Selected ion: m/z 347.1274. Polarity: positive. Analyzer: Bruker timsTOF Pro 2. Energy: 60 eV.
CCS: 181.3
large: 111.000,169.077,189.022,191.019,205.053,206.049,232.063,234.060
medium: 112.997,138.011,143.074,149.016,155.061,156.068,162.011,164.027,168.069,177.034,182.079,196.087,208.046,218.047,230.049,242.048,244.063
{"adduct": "[M+H]+", "formula": "C17H19ClN4O2", "smiles": "CC(=O)NCC1CN(c2ccc(-c3ccccc3Cl)nn2)CCO1"}
